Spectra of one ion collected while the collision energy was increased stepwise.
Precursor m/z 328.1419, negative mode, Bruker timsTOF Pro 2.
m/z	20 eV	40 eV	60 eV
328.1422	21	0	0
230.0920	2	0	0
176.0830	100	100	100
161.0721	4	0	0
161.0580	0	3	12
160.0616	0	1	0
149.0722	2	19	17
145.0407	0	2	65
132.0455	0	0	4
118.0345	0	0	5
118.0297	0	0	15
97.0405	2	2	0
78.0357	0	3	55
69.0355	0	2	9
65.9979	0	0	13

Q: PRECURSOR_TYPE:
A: [M-H]-
Q: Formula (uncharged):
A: C16H19N5O3
Q: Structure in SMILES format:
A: CCc1nn(CCC(=O)Nc2cc(C)on2)c(=O)c(C#N)c1CC
